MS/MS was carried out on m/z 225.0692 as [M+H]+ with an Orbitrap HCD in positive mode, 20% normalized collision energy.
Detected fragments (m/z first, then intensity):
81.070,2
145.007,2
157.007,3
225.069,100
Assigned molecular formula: C10H12N2O2S. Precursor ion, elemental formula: C10H13N2O2S+. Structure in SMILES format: O=C(O)c1cnc(N2CC3CCC2C3)s1.
